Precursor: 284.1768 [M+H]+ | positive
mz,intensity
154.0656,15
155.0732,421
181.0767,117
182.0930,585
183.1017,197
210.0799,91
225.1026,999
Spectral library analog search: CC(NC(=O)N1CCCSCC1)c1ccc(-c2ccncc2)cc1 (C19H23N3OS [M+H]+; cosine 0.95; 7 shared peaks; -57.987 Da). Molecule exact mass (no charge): 283.1685. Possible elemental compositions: C17H21N3O (+3.7 ppm), C12H27FNO3P (-6.1 ppm), C13H27ClFNO2 (-6.8 ppm), C12H21F4N3 (+8.3 ppm); 14 CHNOPSFCl formulas within 10 ppm. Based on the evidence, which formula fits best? C17H21N3O. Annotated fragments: 225.1026 C14H13N2O+, 210.0799 C13H10N2O+, 181.0767 C12H9N2+, 155.0732 C11H9N+. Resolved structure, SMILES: c1cnccc1-c1ccc(C(C)NC(=O)N(C)CC)cc1. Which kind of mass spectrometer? Bruker timsTOF Pro 2. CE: 40 eV.
